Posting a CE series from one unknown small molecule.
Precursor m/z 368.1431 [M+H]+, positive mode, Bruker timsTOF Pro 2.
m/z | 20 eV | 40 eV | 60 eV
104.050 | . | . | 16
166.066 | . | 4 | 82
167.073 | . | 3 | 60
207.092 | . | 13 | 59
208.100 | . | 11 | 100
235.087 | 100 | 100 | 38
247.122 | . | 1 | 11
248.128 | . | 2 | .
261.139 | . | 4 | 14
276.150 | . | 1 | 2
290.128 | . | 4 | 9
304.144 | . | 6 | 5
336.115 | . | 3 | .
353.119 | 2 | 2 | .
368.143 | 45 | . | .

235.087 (C15H11N2O+) dominates at low energy and 208.100 (C14H12N2+) at high energy.
fragments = 235.087 C15H11N2O+; 208.100 C14H12N2+; 207.092 C14H11N2+
formula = C20H21N3O2S
smiles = Cc1nc2cc(C(=O)NCC3(S(C)=O)CC3)ccc2n1-c1ccccc1
name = N-[(1-methanesulfinylcyclopropyl)methyl]-2-methyl-1-phenyl-1H-1,3-benzodiazole-5-carboxamide
